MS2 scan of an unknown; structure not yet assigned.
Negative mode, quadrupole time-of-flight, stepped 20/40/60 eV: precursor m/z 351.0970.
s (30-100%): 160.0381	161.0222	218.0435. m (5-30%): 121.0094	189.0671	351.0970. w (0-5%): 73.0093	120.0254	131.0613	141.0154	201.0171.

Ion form [M-H]-; neutral M computed as 351.0970 + 1.0073 = 352.1043.
Of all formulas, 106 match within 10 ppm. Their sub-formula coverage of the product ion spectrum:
C12H13FN8O4 -0.3 ppm, 100%
C14H16F4N2O4 -1.0 ppm, 100%
C17H15F3N2O3 +2.3 ppm, 100%
C13H14F2N8S +3.6 ppm, 100%
Candidates C17H15F3N2O3 and C12H13FN8O4 explain the spectrum equally; C17H15F3N2O3 is correct (+2.3 ppm, RDBE 10).
Annotated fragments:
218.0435 C9H7F3NO2-, loss of C8H7NO
189.0671 C10H9N2O2-, loss of C7H5F3O
161.0222 C7H4F3O-, loss of C10H10N2O2
141.0154 C7H3F2O-, loss of C10H11FN2O2
131.0613 C8H7N2-, loss of C9H7F3O3
121.0094 C7H2FO-, loss of C10H12F2N2O2
Pieces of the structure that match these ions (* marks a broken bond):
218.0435 *NC(=O)COc1cccc(C(F)(F)F)c1
189.0671 *CC(=O)NC(=O)NCc1ccccc1
161.0222 *Oc1cccc(C(F)(F)F)c1
It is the C17H15F3N2O3 compound drawn as O=C(COc1cccc(C(F)(F)F)c1)NC(=O)NCc1ccccc1.
